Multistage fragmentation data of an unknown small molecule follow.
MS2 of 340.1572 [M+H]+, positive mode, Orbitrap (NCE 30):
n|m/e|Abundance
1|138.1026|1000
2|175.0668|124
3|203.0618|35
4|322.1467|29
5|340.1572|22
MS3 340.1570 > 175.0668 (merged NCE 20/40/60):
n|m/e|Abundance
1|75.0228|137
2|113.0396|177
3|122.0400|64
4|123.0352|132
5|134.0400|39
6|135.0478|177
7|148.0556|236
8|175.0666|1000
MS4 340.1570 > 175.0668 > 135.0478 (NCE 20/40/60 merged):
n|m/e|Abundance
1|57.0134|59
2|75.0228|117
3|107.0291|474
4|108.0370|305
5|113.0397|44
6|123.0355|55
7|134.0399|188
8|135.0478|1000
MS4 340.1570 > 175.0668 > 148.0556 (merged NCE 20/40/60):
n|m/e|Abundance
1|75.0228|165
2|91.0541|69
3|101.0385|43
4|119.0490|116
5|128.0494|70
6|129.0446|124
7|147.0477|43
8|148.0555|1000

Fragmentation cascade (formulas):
C18H19FN5O+ -(C8H11N3O)-> C10H8FN2+ -(C2H2N)-> C8H6FN+
C18H19FN5O+ -(C8H11N3O)-> C10H8FN2+ -(CHN)-> C9H7FN+
Formula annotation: C18H18FN5O. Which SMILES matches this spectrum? O=C(Cc1ccn(-c2ccc(F)cc2)n1)Nc1cc2n(n1)CCCC2.
